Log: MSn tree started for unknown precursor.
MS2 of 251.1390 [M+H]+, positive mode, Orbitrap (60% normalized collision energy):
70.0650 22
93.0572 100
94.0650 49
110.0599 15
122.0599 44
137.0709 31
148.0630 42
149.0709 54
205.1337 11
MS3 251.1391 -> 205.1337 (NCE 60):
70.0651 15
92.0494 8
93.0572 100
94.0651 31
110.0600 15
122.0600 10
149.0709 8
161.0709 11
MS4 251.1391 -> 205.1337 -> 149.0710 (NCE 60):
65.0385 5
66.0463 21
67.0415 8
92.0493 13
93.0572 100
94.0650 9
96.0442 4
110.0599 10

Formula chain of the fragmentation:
C13H19N2O3+ -(CH2O2)-> C12H17N2O+ -(C4H8)-> C8H9N2O+
Question: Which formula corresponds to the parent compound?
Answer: C13H18N2O3
Question: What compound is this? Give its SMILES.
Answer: Cc1cncc(C(=O)NC(CC(C)C)C(=O)O)c1
